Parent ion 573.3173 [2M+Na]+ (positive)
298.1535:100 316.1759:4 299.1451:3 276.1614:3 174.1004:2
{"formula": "C15H21N3O2", "smiles": "CC1CN(C(=O)c2ccc(NC(=O)C(C)(C)C)nc2)C1", "instrument": "Bruker timsTOF Pro 2", "collision_energy": "stepped 20/40/60 eV", "ccs": "244.2"}
